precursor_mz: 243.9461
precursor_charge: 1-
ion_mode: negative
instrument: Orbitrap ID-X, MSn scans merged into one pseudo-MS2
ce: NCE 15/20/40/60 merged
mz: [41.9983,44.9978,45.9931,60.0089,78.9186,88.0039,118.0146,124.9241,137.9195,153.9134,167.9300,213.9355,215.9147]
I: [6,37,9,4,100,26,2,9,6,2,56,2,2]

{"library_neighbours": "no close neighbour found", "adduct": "[M+HCOO]-", "formula": "C3H6BrNO4", "groups": "alcohol; nitro", "smiles": "O=[N+]([O-])C(Br)(CO)CO", "name": "bronopol"}
